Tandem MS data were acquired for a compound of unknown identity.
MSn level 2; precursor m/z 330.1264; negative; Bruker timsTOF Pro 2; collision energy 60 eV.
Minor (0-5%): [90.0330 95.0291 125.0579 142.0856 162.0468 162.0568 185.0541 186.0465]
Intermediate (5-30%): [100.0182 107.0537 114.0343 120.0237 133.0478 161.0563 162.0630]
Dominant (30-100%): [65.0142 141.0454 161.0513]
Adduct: [M-H]-
Formula: C17H18FN3O3
Smiles: O=C(NC1CCC(C(=O)O)CC1)c1cc(-c2ccccc2F)n[nH]1
Name: (1r,4r)-4-[3-(2-fluorophenyl)-1H-pyrazole-5-amido]cyclohexane-1-carboxylic acid
